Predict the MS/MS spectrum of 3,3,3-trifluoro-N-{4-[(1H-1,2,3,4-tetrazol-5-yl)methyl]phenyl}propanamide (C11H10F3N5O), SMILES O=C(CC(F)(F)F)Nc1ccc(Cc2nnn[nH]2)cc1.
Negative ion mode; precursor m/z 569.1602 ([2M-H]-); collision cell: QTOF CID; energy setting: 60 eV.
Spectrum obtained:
157.0410 (1000)
256.0703 (107)
264.0707 (105) <C11H8F2N5O->
108.9903 (94) <C3F3O->
146.0715 (52)
